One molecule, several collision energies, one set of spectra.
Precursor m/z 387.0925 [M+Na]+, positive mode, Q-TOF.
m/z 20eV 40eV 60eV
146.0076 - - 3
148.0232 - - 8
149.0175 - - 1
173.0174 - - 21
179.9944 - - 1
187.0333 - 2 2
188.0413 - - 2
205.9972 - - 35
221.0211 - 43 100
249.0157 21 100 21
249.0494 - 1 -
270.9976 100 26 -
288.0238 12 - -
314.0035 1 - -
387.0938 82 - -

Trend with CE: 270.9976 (C11H8N2NaOS2+) dominant early, 221.0211 (C10H9N2S2+) dominant late.
Fragments	288.0238 C11H11N3NaOS2+, 270.9976 C11H8N2NaOS2+, 249.0157 C11H9N2OS2+, 221.0211 C10H9N2S2+
Formula	C16H20N4O2S2
Smiles	CC(C)(C)NC(=O)NC(=O)CSc1ncnc2sc3c(c12)CCC3
